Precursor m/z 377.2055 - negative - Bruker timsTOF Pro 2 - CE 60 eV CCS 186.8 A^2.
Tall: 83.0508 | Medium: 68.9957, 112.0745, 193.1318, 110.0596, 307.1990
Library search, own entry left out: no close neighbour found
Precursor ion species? [M-H]-
Proposed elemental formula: C18H29F3N2O3
Fragmentation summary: 307.1990 C18H25F2N2-; 110.0596 C6H8NO-; 83.0508 C5H7O-; 68.9957 CF3-
Contained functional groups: alcohol, urea, piperidine, trifluoromethyl
Name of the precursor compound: N-{1-oxaspiro[5.5]undecan-4-yl}-3-(2,2,2-trifluoro-1-hydroxyethyl)piperidine-1-carboxamide
Structure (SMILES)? O=C(NC1CCOC2(CCCCC2)C1)N1CCCC(C(O)C(F)(F)F)C1
